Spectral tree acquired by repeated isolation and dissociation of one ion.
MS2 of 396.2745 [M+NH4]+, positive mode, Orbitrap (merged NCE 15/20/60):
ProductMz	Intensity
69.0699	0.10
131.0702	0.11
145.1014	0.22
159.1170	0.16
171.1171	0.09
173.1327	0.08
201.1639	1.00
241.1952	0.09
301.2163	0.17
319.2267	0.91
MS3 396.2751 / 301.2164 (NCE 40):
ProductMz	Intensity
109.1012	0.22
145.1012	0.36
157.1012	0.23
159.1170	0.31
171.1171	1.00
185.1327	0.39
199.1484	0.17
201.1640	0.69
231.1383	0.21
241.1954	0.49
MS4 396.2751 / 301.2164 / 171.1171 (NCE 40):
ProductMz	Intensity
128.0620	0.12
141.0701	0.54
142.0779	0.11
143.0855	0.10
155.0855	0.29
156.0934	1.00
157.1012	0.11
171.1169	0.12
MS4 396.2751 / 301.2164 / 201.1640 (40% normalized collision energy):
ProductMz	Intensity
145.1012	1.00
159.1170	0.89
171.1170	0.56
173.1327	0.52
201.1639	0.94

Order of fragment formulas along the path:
C22H38NO5+, minus C2H9NO3 gives C20H29O2+, minus C7H14O2 gives C13H15+
C22H38NO5+, minus C2H9NO3 gives C20H29O2+, minus C5H8O2 gives C15H21+
Q: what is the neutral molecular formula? C22H34O5. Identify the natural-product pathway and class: Terpenoids / Diterpenoids. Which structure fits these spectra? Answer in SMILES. C1(C)(CC(=O)O)CCC2(O1)C(COC(C)=O)=CCC1C(C)(C)CCCC12C. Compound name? 17-Acetoxygrindelic acid.
